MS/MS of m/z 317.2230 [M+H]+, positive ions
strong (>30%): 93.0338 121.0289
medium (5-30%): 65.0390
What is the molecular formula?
C19H28N2O2
Annotation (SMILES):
c1cc(OCC2CCCCC2)ccc1C(=O)NCC(N)C1CC1
Instrument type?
Bruker timsTOF Pro 2
Which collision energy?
60 eV
CCS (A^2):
195.6
